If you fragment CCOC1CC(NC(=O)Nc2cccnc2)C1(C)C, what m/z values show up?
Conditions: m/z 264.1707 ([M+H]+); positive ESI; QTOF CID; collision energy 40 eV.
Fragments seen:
strong (>30%): 95.0609 121.0402
medium (5-30%): 78.0344
weak (<5%): 68.0501 81.0705
Ion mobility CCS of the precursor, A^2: 172.5
